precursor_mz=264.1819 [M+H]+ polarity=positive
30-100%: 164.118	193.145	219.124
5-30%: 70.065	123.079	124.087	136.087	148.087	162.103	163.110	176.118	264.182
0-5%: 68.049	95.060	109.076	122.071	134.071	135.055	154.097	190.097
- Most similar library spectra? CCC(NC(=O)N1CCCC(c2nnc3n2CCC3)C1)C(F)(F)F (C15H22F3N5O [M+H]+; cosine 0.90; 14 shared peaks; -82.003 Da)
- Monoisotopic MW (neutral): 263.1746
- Which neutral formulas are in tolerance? C13H21N5O (+0.1 ppm), C13H29NS2 (+1.8 ppm), C10H22FN5O2 (-4.3 ppm)
- Formula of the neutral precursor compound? C13H21N5O
- What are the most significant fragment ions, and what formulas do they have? 219.124 C11H15N4O+; 193.145 C10H17N4+; 176.118 C10H14N3+; 164.118 C9H14N3+; 162.103 C9H12N3+
- Best-matching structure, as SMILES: CCNC(=O)N1CCCC(c2nnc3n2CCC3)C1
- Instrument: Orbitrap ID-X, MSn scans merged into one pseudo-MS2
- Which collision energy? merged NCE 20/30/40/60
